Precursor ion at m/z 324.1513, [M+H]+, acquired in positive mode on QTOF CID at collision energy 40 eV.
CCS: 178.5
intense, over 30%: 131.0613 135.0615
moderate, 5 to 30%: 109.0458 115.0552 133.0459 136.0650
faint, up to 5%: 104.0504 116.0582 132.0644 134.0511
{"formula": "C19H18FN3O", "smiles": "CN(Cc1nc2ccccc2[nH]1)C(=O)C1(c2ccc(F)cc2)CC1"}
